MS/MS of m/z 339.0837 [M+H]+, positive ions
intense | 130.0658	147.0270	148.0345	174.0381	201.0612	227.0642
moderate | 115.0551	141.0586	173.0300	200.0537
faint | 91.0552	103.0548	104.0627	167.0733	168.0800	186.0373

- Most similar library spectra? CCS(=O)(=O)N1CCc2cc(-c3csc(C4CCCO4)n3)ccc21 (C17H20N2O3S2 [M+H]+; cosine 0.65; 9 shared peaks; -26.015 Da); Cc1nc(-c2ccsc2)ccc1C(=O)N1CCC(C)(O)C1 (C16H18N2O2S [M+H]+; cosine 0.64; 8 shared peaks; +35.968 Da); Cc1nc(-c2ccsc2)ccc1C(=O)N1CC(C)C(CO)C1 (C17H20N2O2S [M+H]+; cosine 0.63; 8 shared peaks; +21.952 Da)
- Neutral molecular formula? C15H18N2O3S2
- Which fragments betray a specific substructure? 91.0552 = benzyl/tropylium
- Tentative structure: COC(C)c1nc(-c2ccc3c(c2)CCN3S(C)(=O)=O)cs1
- MS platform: Bruker timsTOF Pro 2
- Collision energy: 60 eV
- CCS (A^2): 181.9
